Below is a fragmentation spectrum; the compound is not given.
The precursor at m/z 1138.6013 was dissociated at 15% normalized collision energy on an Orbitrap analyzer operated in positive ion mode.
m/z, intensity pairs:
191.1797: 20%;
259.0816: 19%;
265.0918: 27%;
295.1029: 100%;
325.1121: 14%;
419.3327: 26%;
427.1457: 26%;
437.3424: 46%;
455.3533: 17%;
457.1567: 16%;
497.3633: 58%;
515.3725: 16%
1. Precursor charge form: [M+NH4]+
2. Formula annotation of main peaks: 497.3633 C32H49O4+, 295.1029 C11H19O9+, 265.0918 C10H17O8+
3. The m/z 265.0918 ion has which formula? C10H17O8+
4. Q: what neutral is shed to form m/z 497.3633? C22H43NO20
5. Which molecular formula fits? C54H88O24
6. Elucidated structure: CC(=O)OC1CC(C)(C)CC2C13C(O)CC1(C)C4(C)CCC5C(C)(C)C(OC6OCC(OC7OC(CO)C(O)C(O)C7OC7OCC(O)C(O)C7O)C(O)C6OC6OC(CO)C(O)C(O)C6O)CCC5(C)C4CCC21OC3O
